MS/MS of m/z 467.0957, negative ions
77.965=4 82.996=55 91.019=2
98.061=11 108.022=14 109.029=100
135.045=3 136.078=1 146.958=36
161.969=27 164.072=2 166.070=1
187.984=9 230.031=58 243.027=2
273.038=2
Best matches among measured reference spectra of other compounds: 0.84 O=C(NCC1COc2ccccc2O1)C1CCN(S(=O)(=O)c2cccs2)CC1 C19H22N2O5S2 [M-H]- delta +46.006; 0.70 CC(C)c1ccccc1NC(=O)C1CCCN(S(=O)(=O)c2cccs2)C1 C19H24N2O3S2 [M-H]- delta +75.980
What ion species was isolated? [M+HCOO]-
Enter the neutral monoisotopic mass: 422.0970
Based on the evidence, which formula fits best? C19H22N2O5S2
Peak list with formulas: 230.031 C9H12NO2S2-, 161.969 C4H4NO2S2-, 146.958 C4H3O2S2-, 109.029 C6H5O2-, 108.022 C6H4O2-, 98.061 C5H8NO-, 82.996 C4H3S-, 77.965 NO2S-
Hydrogen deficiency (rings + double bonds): 10
Please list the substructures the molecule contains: amide, sulfonamide, benzene ring, piperidine, thiophene
What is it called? N-[(2,3-dihydro-1,4-benzodioxin-2-yl)methyl]-1-(thiophene-2-sulfonyl)piperidine-3-carboxamide
Give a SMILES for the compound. O=C(NCC1COc2ccccc2O1)C1CCCN(S(=O)(=O)c2cccs2)C1
MS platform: Bruker timsTOF Pro 2
Collision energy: 60 eV
CCS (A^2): 206.2
